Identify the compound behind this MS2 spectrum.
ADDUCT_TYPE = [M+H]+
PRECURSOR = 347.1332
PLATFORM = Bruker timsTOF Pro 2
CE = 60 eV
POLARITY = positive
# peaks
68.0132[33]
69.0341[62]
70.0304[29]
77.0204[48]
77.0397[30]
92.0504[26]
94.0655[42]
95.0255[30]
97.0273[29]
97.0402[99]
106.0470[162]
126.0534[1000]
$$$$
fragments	126.0534 C4H7F3N+, 106.0470 C4H6F2N+, 97.0402 C4H5N2O+, 94.0655 C6H8N+, 77.0204 C3H3F2+, 69.0341 C4H5O+, 68.0132 C3H2NO+
formula	C14H17F3N4O3
rdbe	7
smiles	Cc1noc(C2CC2)c1NC(=O)N1CC(=O)N(CCC(F)(F)F)C1
